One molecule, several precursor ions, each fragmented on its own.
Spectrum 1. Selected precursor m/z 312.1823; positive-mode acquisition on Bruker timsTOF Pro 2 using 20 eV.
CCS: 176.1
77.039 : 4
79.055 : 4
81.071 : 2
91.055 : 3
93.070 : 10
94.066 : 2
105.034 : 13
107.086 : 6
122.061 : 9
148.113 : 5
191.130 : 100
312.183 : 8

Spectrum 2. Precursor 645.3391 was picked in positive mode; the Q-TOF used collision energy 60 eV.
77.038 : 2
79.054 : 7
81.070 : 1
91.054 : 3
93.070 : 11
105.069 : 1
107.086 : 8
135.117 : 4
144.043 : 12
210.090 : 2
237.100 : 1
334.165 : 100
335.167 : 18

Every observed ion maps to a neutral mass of 311.1750 from 312.1823 as [M+H]+; 311.1749 from 645.3391 as [2M+Na]+.
{"formula": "C17H21N5O", "fragments": "from the [2M+Na]+ precursor, 334.165 C17H21N5NaO+, 144.043 C7H7NNaO+, 79.054 C6H7+", "smiles": "C=C(C)Cn1nnc(C2(NC(=O)c3ccccc3)CCCC2)n1"}
